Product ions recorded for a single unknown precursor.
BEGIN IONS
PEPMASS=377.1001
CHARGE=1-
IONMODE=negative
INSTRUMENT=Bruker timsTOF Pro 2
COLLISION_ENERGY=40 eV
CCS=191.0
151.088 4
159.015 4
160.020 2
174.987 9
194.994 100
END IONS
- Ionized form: [M-H]-
- Formula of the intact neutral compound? C15H18ClF3N4O2
- Which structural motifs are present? amide, pyridine, piperidine, trifluoromethyl, aryl chloride
- What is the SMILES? NC(=O)C1CCCCN1C(=O)CCNc1ncc(C(F)(F)F)cc1Cl
